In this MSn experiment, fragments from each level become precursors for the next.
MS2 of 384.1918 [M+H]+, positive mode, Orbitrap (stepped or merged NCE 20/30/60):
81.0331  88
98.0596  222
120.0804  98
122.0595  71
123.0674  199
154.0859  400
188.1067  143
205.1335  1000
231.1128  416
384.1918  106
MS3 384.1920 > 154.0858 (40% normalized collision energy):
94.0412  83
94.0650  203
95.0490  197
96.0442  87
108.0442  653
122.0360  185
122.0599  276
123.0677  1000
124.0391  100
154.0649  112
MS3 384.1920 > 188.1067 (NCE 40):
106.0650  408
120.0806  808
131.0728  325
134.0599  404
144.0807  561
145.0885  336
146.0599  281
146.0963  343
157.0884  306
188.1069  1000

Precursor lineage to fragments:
C21H26N3O4+ -(C13H14N2O2)-> C8H12NO2+
C21H26N3O4+ -(C9H12N2O3)-> C12H14NO+
1. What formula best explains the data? C21H25N3O4
2. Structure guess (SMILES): COc1ccc(NC(=O)NCC2CC(=O)N(c3ccc(C)cc3)C2)cc1OC
